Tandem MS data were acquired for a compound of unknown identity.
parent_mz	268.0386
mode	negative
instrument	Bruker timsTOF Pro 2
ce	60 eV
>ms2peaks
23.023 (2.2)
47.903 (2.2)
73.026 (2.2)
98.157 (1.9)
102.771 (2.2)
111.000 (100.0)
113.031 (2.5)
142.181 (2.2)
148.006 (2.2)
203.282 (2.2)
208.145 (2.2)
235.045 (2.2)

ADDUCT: [M-H]-
FORMULA: C12H12ClNO4
GROUPS: carboxylic acid, amide, benzene ring, morpholine, aryl chloride
SMILES: C1CN(C(=O)c2cccc(Cl)c2)C(C(=O)O)CO1
